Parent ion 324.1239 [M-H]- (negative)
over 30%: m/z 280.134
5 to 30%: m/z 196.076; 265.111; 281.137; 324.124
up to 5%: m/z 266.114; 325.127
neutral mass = 325.1314
candidate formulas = C19H19NO4 (-0.7 ppm), C13H21F2NO6 (-7.7 ppm), C12H19ClF3N5 (+9.4 ppm); 45 CHNOPSFCl formulas within 10 ppm
formula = C19H19NO4
smiles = COc1ccc(-c2ccc(CNC(=O)C3(C(=O)O)CC3)cc2)cc1
instrument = Bruker timsTOF Pro 2
collision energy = 20 eV
ccs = 205.3
